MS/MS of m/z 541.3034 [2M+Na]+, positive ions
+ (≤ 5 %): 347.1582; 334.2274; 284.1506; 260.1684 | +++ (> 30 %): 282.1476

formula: C16H21NO2
rdbe: 7
instrument: Bruker timsTOF Pro 2
collision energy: 20/40/60 eV combined
ccs: 241.2
